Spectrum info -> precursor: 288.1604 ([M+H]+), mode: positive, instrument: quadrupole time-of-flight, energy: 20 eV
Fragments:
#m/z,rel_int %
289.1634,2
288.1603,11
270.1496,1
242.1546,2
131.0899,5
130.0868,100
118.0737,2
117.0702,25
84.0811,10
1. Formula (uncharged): C17H21NO3
2. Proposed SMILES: O=C(O)C1CCCCN1C(=O)CC1CCc2ccccc21
